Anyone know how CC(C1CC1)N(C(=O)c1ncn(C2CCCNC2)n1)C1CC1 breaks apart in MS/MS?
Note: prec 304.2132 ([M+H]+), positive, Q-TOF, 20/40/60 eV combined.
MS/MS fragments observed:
mz: [69.0703,84.0811,96.0200,152.1442,153.0775,221.1406,236.1512,304.2131]
i: [0.073,1.000,0.027,0.218,0.056,0.044,0.390,0.310]
Ion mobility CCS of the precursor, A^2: 176.3
